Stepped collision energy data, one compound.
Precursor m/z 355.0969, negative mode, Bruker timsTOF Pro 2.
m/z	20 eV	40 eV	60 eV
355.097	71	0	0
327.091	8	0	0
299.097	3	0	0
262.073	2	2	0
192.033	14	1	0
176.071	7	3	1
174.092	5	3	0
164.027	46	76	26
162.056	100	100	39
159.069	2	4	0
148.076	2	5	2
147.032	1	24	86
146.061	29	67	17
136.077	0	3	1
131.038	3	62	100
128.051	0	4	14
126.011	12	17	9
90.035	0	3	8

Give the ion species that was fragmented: [M-H]-. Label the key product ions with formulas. 192.033 C9H7ClN3-; 162.056 C9H8NO2-; 146.061 C9H8NO-; 128.051 C9H6N-. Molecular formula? C18H17ClN4O2. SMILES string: n1(-c2ccccc2Cl)nnc(C(=O)Nc2cc(CC)ccc2O)c1C.
